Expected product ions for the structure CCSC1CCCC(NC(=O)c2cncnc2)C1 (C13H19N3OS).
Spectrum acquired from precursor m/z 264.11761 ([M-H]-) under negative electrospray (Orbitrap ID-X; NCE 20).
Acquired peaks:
+++, 30-100%: 264.11700 / 79.02964
++, 5-30%: 61.01122 / 202.09788
